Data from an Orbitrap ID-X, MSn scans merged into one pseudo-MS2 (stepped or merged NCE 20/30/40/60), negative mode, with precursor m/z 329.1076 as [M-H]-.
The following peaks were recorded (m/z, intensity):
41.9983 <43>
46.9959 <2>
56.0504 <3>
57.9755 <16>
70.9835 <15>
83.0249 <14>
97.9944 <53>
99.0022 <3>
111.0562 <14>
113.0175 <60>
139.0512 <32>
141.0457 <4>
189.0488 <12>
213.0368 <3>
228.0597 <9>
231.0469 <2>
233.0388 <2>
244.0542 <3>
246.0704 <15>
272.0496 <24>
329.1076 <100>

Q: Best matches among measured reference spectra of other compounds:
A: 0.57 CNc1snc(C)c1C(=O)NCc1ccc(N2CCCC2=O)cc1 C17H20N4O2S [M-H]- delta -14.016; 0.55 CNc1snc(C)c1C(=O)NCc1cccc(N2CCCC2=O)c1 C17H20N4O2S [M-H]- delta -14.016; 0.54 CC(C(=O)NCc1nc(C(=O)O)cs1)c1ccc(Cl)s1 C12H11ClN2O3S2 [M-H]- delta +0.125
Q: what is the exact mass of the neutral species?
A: 330.1150
Q: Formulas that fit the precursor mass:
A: C16H18N4O2S (-0.5 ppm), C8H20ClFN8OS (-1.4 ppm), C24H14N2 (-2.5 ppm), C11H22O11 (-4.0 ppm); 32 CHNOPSFCl formulas within 5 ppm
Q: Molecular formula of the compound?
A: C16H18N4O2S
Q: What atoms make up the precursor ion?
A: C16H17N4O2S-
Q: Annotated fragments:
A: 272.0496 C13H10N3O2S-, 139.0512 C6H7N2O2-, 113.0175 C4H5N2S-, 97.9944 C3H2N2S-, 41.9983 CNO-
Q: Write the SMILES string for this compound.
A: C=CCNC(=O)CNC(=O)c1cccc(-n2ccnc2SC)c1
